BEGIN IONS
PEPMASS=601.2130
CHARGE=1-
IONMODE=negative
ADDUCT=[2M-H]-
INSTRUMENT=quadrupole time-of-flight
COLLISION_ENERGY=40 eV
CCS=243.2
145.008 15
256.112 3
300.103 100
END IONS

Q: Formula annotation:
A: C12H19N3O4S
Q: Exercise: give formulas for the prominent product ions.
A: 256.112 C11H18N3O2S-; 145.008 C4H5N2O2S-
Q: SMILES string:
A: Cc1[nH]ncc1S(=O)(=O)N1CCCCCCC1C(=O)O
